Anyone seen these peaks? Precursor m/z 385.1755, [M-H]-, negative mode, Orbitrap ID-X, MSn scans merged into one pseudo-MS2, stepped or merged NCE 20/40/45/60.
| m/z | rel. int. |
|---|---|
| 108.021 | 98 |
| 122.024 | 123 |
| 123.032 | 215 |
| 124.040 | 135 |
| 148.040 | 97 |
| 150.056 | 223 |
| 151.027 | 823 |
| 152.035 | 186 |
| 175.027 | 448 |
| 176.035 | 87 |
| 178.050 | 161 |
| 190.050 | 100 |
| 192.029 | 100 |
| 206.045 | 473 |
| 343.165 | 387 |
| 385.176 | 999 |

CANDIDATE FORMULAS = C11H24F2N8O5 (-2.6 ppm), C17H22N8O3 (+3.3 ppm), C21H26N2O5 (-3.6 ppm); 44 CHNOPSFCl formulas within 5 ppm
FORMULA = C21H26N2O5
SMILES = COc1ccc(CC(C)(C)NCC(O)c2cc(O)cc3c2OCC(=O)N3)cc1
NAME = Olodaterol
